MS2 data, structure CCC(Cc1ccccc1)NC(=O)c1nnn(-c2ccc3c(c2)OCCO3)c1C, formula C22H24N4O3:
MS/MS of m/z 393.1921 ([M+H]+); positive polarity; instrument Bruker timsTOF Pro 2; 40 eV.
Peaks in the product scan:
91.055 (91, C7H7+), 134.061 (20), 160.040 (32), 162.056 (11), 163.076 (9), 175.064 (25), 176.071 (21), 188.035 (36), 188.071 (56), 190.087 (44), 216.066 (100), 218.082 (7), 233.092 (11)
